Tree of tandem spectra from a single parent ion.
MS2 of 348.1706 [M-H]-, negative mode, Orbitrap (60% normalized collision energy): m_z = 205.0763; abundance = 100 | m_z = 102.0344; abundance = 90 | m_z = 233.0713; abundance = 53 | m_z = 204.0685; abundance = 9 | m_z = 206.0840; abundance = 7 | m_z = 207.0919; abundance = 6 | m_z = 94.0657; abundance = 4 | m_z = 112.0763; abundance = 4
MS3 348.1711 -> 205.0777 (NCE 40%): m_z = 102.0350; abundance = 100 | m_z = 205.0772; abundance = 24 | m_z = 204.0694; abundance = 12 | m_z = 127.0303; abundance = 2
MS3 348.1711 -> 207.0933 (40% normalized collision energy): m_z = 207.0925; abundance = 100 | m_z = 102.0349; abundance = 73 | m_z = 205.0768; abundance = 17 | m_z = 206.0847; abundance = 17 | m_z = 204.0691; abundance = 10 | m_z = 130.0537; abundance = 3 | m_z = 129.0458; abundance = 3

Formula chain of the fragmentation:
C21H22N3O2- -(C7H13NO2)-> C14H9N2-
C21H22N3O2- -(C7H11NO2)-> C14H11N2-
FORMULA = C21H23N3O2
SMILES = CC1CCC(O)CN1C(=O)Nc1c(-c2ccccc2)[nH]c2ccccc12
